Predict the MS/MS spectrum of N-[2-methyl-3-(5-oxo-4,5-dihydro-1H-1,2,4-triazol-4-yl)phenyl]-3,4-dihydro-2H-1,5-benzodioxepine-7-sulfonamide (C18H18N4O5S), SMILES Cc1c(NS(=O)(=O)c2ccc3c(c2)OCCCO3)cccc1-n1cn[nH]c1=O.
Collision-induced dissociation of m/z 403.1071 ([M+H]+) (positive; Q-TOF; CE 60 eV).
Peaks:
77.0388 21 C6H5+
91.0549 17 C7H7+
104.0499 47 C7H6N+
105.0579 25 C7H7N+
106.0659 97 C7H8N+
107.0133 100 C6H3O2+
116.0504 59
117.0580 42
121.0290 50 C7H5O2+
122.0361 26
131.0610 84
146.0727 26 C8H8N3+
147.0793 16
149.0601 26 C9H9O2+
150.0701 28
159.0566 98 C9H7N2O+
